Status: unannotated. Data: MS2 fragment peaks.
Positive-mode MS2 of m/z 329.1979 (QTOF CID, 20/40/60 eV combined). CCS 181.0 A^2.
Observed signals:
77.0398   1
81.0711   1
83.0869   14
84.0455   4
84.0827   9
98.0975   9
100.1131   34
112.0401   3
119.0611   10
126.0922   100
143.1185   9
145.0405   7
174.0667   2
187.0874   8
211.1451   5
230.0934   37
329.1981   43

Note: [M+H]+ assumed; M = 329.1979 - 1.0073 = 328.1906 Da.
29 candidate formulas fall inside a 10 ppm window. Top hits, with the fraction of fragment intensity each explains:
C15H25FN4O3 -1.4 ppm, 75%
C9H26FN8O2P +1.8 ppm, 88%
C18H24N4O2 +2.1 ppm, 97%
C13H24F4N4O +6.1 ppm, 83%
C11H21FN10O +6.8 ppm, 88%
Most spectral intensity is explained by C18H24N4O2; it sits at +2.1 ppm with RDBE 9.
Subformula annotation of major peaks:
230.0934 C12H12N3O2+, loss of C6H13N
126.0922 C7H12NO+, loss of C11H13N3O
119.0611 C7H7N2+, loss of C11H18N2O2
100.1131 C6H14N+, loss of C12H11N3O2
83.0869 C6H11+, loss of C12H14N4O2
Interpreted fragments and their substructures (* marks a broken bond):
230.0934 *C(=O)NCC(C)c1nc(-c2ccccc2)no1
126.0922 *C(=O)N1CCCC(C)C1
100.1131 *N1CCCC(C)C1
83.0869 *CCCC(C)C*
Which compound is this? 3-methyl-N-[2-(3-phenyl-1,2,4-oxadiazol-5-yl)propyl]piperidine-1-carboxamide, C18H24N4O2, SMILES CC1CCCN(C(=O)NCC(C)c2nc(-c3ccccc3)no2)C1.
